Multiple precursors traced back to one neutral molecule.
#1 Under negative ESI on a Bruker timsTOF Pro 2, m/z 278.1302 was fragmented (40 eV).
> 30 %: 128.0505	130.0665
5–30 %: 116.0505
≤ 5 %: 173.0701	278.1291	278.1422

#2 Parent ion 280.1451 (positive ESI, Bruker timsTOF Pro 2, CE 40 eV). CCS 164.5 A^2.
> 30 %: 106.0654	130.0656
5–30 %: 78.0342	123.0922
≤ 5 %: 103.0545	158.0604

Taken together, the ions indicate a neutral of 279.1375 from 278.1302 as [M-H]-, 279.1378 from 280.1451 as [M+H]+.
Formula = C17H17N3O
Fragments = from the [M-H]- precursor, 173.0701 C10H9N2O-; 130.0665 C9H8N-; 128.0505 C9H6N-; 116.0505 C8H6N-
Smiles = CC(NC(=O)Cc1c[nH]c2ccccc12)c1ccccn1
